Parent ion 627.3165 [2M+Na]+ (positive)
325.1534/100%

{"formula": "C17H22N2O3", "instrument": "Bruker timsTOF Pro 2", "collision_energy": "20 eV", "ccs": "254.8"}
